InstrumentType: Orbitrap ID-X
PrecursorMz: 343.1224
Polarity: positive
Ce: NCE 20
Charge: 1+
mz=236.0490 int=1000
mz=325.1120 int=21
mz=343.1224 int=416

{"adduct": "[M+H]+", "candidate_formulas": "C17H18N4O2S (+0.2 ppm), C16H20ClFN2O3 (+1.4 ppm), C12H18F4N4OS (+4.0 ppm); 36 CHNOPSFCl formulas within 5 ppm", "formula": "C17H18N4O2S", "smiles": "c1(-c2nnc(SCC(=O)Nc3ccccc3C)n2CC)ccco1"}
